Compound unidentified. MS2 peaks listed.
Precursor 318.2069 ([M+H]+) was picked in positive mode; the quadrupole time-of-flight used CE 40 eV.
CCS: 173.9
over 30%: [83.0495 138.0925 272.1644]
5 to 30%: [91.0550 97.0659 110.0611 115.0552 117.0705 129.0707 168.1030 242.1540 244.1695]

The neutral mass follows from [M+H]+ as 318.2069 - 1.0073 = 317.1996 Da.
Within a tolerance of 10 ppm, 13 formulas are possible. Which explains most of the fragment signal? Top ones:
C12H27N7OS -0.5 ppm, 71%
C19H27NO3 +1.7 ppm, 100%
C13H28N5O2P +4.9 ppm, 82%
C12H24FN7O2 +6.5 ppm, 82%
C17H26F3NO +9.4 ppm, 66%
With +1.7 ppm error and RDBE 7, C19H27NO3 fits the fragments better than the alternatives.
Annotated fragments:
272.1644 C17H22NO2+, loss of ethanol (C2H6O)
242.1540 C16H20NO+, loss of C3H8O2
138.0925 C8H12NO+, loss of C11H16O2
129.0707 C10H9+, loss of C9H19NO3
117.0705 C9H9+, loss of C10H19NO3
115.0552 C9H7+, loss of C10H21NO3
110.0611 C6H8NO+, loss of C13H20O2
91.0550 C7H7+, loss of C12H21NO3; benzyl/tropylium
83.0495 C5H7O+, loss of C14H21NO2
For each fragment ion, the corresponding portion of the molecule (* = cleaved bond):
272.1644 *CC1(C(=O)N2CCC(c3ccccc3)C(CO)C2)CC1
117.0705 *CCC(*)c1ccccc1
115.0552 *CCC(*)c1ccccc1
91.0550 *C(*)c1ccccc1
Result: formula C19H27NO3, SMILES CCOCC1(C(=O)N2CCC(c3ccccc3)C(CO)C2)CC1
